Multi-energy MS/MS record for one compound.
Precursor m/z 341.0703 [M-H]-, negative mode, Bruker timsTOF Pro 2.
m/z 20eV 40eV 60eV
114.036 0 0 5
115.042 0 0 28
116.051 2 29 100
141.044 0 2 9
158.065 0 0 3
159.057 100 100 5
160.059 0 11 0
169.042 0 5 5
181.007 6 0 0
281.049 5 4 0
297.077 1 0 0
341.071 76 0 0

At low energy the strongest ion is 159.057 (C9H7N2O-), but at high energy 116.051 (C8H6N-) outgrows it.
formula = C18H15ClN2O3
smiles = O=C(O)CC(NC(=O)c1cccc2[nH]ccc12)c1cccc(Cl)c1
name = 3-(3-chlorophenyl)-3-[(1H-indol-4-yl)formamido]propanoic acid
